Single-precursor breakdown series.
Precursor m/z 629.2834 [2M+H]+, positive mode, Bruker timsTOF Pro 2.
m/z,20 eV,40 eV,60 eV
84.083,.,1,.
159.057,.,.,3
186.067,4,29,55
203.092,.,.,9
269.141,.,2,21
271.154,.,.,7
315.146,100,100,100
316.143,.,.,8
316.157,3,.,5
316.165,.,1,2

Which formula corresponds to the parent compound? C16H18N4O3. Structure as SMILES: Cc1cc(-n2cncn2)ccc1C(=O)NC1(C(=O)O)CCCC1. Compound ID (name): 1-[2-methyl-4-(1H-1,2,4-triazol-1-yl)benzamido]cyclopentane-1-carboxylic acid.
